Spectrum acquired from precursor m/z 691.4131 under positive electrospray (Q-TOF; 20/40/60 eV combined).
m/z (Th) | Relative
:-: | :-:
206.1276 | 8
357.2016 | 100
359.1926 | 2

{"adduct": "[2M+Na]+", "formula": "C16H26N6O2", "fragments": "357.2016 C16H26N6NaO2+; 206.1276 C9H17N3NaO+", "smiles": "Cn1cc(CCNC(=O)N2CCC(CN3CCNC3=O)CC2)cn1", "name": "N-[2-(1-methyl-1H-pyrazol-4-yl)ethyl]-4-[(2-oxoimidazolidin-1-yl)methyl]piperidine-1-carboxamide"}
